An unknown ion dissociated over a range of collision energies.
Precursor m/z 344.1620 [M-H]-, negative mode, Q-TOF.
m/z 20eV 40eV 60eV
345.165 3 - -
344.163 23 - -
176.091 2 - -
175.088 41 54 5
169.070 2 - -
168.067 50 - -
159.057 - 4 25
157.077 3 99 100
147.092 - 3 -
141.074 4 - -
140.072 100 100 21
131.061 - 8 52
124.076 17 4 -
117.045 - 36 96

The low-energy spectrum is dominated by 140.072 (C7H10NO2-), the high-energy spectrum by 157.077 (C10H9N2-).
{"formula": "C18H23N3O4", "smiles": "CC1(C)C(=O)Nc2ccccc2N1C(=O)CN1CCCC(C(=O)O)C1"}
